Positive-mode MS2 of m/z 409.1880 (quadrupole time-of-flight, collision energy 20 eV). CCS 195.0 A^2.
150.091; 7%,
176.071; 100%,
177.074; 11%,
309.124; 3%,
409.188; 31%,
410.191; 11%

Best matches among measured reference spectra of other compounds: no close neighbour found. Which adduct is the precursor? [M+H]+. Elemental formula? C22H24N4O4. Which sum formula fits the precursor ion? C22H25N4O4+. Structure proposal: CN1CCOc2ccc(C(=O)NCc3ccc(C(=O)N4CCNC(=O)C4)cc3)cc21.
